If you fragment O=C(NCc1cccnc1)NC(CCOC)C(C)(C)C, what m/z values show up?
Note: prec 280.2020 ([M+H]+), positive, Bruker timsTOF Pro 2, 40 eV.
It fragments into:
<m_z>69.0706 80.0499 86.0971 92.0500 97.1018 109.0763 135.0558 152.0822</m_z>
<RelativeIntensity>8 3 34 46 9 11 100 7</RelativeIntensity>
<assignment>"C5H9+" "C5H6N+" "C5H12N+" "C6H6N+" "C7H13+" "C6H9N2+" "C7H7N2O+" "C7H10N3O+"</assignment>
CCS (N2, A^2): 172.9
